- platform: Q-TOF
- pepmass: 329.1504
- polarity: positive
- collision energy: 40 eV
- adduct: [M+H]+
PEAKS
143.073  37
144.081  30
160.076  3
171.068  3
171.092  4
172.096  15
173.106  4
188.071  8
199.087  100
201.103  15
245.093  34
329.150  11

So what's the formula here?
C18H20N2O4
What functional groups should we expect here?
carboxylic acid, amide, benzene ring, pyridine
Top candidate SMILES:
Cc1cc(C(=O)N(CC(=O)O)C2CCOCC2)c2ccccc2n1
